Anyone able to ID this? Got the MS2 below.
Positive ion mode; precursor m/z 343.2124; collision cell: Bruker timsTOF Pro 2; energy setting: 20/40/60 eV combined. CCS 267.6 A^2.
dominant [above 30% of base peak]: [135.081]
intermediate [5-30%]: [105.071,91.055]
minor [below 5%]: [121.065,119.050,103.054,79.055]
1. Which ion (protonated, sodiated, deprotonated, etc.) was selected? [M+H]+
2. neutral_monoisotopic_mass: 342.2056
3. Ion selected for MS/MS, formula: C19H27N4O2+
4. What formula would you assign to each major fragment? 135.081 C9H11O+; 105.071 C8H9+; 91.055 C7H7+
5. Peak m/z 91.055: C7H7+
6. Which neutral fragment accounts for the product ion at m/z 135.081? C10H16N4O
7. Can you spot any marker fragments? 121.065 = methoxybenzyl, 91.055 = benzyl/tropylium
8. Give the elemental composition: C19H26N4O2
9. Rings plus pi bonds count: 9
10. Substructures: methoxy, urea, benzene ring, pyrrolidine, pyrazole
11. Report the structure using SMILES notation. COc1ccc(CNC(=O)N2CCC(Cc3cnn(C)c3)C2)cc1C
12. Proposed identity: N-[(4-methoxy-3-methylphenyl)methyl]-3-[(1-methyl-1H-pyrazol-4-yl)methyl]pyrrolidine-1-carboxamide
